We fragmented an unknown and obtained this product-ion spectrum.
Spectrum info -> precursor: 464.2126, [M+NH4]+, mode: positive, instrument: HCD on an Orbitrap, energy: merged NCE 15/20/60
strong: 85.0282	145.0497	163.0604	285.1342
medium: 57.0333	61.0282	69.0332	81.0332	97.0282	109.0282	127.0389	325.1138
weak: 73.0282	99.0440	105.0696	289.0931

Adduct [M+NH4]+ -> M = 464.2126 - 18.0338 = 446.1788 Da
My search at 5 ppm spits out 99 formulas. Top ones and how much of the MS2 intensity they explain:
C20H30O11 -0.1 ppm, 100%
C14H23FN10O6 +0.4 ppm, 99%
C15H27N8O6P -0.8 ppm, 99%
C16H27ClN8O5 -1.2 ppm, 99%
The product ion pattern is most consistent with C20H30O11 (mass error -0.1 ppm, RDBE 6).
Reading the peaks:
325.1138 C12H21O10+, loss of C8H13NO
285.1342 C14H21O6+, loss of C6H13NO5
163.0604 C6H11O5+, loss of C14H23NO6
145.0497 C6H9O4+, loss of C14H25NO7
127.0389 C6H7O3+, loss of C14H27NO8
97.0282 C5H5O2+, loss of C15H29NO9
85.0282 C4H5O2+, loss of C16H29NO9
These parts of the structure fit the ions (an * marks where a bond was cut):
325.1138 *C1OC(CO)C(O)C(O)C1OC1OC(CO)C(O)C(O)C1O
285.1342 *OC1C(OCCc2ccccc2)OC(CO)C(O)C1O
163.0604 *C1OC(CO)C(O)C(O)C1O
How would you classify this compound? Organic oxygen compounds > Organooxygen compounds > Carbohydrates and carbohydrate conjugates
The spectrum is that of Phenethyl sophoroside, C20H30O11, SMILES OCC1OC(OC2C(OCCc3ccccc3)OC(CO)C(O)C2O)C(O)C(O)C1O.
